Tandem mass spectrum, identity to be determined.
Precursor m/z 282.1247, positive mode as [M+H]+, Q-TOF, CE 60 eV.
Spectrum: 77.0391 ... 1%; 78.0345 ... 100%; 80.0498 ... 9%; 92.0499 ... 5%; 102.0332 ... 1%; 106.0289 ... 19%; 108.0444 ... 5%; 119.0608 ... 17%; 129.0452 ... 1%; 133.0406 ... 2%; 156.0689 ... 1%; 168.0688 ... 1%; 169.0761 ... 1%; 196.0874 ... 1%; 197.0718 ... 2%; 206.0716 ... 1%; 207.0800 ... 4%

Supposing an [M+H]+ ion, M works out to 282.1247 - 1.0073 = 281.1174 Da.
Formula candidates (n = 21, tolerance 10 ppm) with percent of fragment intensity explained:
C13H16FN3O3 -0.5 ppm, 93%
C16H15N3O2 +3.5 ppm, 99%
C13H19N3O2S -8.4 ppm, 93%
C9H12FN9O +9.0 ppm, 99%
Result: C16H15N3O2 (+3.5 ppm, RDBE 11). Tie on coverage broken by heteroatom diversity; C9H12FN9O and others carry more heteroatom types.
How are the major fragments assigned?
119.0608 C7H7N2+, loss of C9H9NO2
106.0289 C6H4NO+, loss of C10H12N2O
92.0499 C6H6N+, loss of C10H10N2O2
80.0498 C5H6N+, loss of C11H10N2O2
78.0345 C5H4N+, loss of C11H12N2O2
Bond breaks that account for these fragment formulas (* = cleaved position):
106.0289 *C(=O)c1cccnc1
92.0499 *Nc1ccccc1*
80.0498 *c1cccnc1
78.0345 *c1cccnc1
Here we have 3-methyl-5-(pyridine-3-carbonyl)-2,3,4,5-tetrahydro-1H-1,5-benzodiazepin-2-one, C16H15N3O2, whose SMILES is O=C(c1cccnc1)N1CC(C)C(=O)Nc2ccccc21.
